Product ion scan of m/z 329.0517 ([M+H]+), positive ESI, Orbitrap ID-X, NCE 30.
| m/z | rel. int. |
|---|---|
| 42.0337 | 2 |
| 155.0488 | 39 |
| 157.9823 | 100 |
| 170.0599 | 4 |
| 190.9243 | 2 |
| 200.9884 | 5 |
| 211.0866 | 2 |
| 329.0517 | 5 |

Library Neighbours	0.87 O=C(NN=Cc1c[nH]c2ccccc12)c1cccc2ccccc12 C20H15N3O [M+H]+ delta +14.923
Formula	C17H13ClN2OS
Smiles	CC(=NNC(=O)c1cccc2ccccc12)c1ccc(Cl)s1
Name	N'-[1-(5-chloro-2-thienyl)ethylidene]-1-naphthohydrazide
